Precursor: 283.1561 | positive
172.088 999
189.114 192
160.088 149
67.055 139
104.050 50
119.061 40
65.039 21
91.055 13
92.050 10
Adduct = [M+H]+
Neutral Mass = 282.1481
Formula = C16H18N4O
Fragments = 189.114 C10H13N4+; 172.088 C10H10N3+; 160.088 C9H10N3+; 104.050 C7H6N+; 67.055 C5H7+
Rdbe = 10
Groups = amide; benzene ring
Smiles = O=C(NCCc1nc(-c2ccccc2)n[nH]1)C1CC=CC1
Instrument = Bruker timsTOF Pro 2
Collision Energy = 40 eV
Ccs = 168.2
